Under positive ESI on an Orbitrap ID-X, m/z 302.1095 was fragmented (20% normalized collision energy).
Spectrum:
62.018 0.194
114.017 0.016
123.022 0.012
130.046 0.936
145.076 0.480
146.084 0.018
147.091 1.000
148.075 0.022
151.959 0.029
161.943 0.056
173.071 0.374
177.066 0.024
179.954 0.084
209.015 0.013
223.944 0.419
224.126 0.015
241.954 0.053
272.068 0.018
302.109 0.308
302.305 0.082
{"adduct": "[M+H]+", "formula": "C16H13F2N3O", "smiles": "Cn1cc(NC(=O)Nc2ccc(F)c(F)c2)c2ccccc21"}
